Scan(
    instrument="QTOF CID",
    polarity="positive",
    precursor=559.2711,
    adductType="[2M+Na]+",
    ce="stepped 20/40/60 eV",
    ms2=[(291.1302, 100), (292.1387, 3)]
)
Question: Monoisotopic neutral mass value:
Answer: 268.1399
Question: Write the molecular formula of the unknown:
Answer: C11H19F3N2O2
